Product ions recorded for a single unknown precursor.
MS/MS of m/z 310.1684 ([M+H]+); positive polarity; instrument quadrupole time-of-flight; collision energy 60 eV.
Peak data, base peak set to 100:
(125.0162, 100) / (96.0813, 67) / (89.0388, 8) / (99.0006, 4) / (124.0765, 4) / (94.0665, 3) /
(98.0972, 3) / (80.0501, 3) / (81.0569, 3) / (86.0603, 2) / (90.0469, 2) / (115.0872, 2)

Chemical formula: C16H24ClN3O. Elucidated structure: CN(C)C(=O)CN1CCC(NCc2ccccc2Cl)CC1.
